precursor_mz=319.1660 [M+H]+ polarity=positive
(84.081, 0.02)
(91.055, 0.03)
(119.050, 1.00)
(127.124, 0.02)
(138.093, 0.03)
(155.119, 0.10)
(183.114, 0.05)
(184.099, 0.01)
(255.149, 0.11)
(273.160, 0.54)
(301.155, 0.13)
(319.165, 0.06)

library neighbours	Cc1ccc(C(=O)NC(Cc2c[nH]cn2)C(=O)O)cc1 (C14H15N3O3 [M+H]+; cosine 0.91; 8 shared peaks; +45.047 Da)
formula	C17H22N2O4
precursor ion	C17H23N2O4+
neutral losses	H2O (water) to 301.155; CH2O2 (formic acid (or H2O + CO)) to 273.160
smiles	C(=O)(NC1CCN(C(C(=O)O)C(C)C)C1=O)c1ccccc1C
instrument	Bruker timsTOF Pro 2
collision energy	20 eV
ccs	177.1
